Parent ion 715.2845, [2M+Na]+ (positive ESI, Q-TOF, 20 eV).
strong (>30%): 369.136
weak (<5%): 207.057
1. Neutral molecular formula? C17H22N4O2S
2. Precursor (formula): C34H44N8NaO4S2+
3. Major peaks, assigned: 369.136 C17H22N4NaO2S+
4. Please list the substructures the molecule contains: urea; pyridine; morpholine; thiazole
5. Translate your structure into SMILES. CCc1ccnc(CNC(=O)N2CCOC(c3nc(C)cs3)C2)c1
